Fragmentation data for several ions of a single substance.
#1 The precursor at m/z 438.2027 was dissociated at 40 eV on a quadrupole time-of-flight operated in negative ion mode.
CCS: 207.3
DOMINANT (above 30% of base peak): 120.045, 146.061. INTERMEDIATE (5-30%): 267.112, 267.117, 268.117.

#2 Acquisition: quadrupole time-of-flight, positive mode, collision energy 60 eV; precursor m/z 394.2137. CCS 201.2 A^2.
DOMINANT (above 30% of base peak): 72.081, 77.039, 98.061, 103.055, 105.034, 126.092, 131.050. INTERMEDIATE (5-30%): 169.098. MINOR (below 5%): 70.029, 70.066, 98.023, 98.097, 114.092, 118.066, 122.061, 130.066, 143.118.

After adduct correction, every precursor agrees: 393.2045 from 438.2027 as [M+HCOO]-; 393.2064 from 394.2137 as [M+H]+.
Formula	C23H27N3O3
Fragments	from the [M+H]+ precursor, 131.050 C9H7O+, 126.092 C7H12NO+, 105.034 C7H5O+, 103.055 C8H7+, 98.061 C5H8NO+
Smiles	O=C(CC(NC(=O)c1ccccc1)c1ccccc1)NCCC(=O)N1CCCC1
